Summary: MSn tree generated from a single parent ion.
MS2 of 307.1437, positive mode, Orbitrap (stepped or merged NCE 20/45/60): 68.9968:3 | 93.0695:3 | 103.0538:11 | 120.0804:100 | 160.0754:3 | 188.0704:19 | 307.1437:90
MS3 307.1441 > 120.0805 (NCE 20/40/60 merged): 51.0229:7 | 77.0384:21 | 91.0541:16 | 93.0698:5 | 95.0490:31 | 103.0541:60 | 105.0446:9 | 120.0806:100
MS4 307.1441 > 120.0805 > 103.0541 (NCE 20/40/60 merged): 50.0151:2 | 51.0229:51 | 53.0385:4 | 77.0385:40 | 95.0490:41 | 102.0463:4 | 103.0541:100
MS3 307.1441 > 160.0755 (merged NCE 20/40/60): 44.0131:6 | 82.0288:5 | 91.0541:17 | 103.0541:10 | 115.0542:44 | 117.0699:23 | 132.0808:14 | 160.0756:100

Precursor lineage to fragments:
C19H19N2O2+ -(C11H9NO2)-> C8H10N+ -(H3N)-> C8H7+
C19H19N2O2+ -(C9H9NO)-> C10H10NO+
1. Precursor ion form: [M+H]+
2. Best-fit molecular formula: C19H18N2O2
3. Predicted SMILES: c1ccc(C2COC(CC3=NC(c4ccccc4)CO3)=N2)cc1
